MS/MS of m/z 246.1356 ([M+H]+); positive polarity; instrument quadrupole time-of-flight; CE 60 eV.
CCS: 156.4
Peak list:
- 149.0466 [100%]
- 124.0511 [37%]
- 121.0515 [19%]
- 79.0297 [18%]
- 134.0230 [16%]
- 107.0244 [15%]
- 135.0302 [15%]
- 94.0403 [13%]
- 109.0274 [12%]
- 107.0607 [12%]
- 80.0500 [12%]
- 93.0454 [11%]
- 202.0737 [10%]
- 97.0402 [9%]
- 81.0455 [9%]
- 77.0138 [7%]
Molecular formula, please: C12H15N5O. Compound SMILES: Cn1ncc2c(=O)[nH]c(N3CCCC4CC43)nc21.
